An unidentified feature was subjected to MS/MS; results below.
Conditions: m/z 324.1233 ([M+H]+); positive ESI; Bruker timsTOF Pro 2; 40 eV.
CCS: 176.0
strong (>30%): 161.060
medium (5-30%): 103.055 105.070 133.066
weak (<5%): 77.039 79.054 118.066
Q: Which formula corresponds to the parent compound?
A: C19H17NO4
Q: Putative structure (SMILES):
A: O=C(O)C1CN(C(=O)c2ccc3c(c2)CCOC3)c2ccccc21
